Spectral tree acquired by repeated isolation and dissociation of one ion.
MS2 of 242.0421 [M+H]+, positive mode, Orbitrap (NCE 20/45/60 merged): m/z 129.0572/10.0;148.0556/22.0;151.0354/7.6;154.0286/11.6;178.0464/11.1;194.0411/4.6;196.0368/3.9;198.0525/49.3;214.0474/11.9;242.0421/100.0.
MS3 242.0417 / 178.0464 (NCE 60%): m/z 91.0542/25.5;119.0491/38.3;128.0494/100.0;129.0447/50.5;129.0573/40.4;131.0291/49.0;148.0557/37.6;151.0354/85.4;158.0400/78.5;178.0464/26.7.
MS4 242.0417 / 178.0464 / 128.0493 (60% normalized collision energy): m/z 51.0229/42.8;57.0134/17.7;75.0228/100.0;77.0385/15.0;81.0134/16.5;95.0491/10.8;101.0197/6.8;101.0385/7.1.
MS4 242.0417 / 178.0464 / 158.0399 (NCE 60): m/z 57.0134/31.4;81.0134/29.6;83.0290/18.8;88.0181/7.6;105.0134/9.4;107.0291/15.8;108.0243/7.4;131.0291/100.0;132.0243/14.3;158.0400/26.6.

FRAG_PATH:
C11H7F3NO2+, minus CHFO2 gives C10H6F2N+, minus CF2 gives C9H6N+
C11H7F3NO2+, minus CHFO2 gives C10H6F2N+, minus FH gives C10H5FN+
Predicted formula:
C11H6F3NO2
Name:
4-(trifluoromethyl)quinoline-3-carboxylic Acid
Which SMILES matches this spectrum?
c1nc2ccccc2c(C(F)(F)F)c1C(=O)O
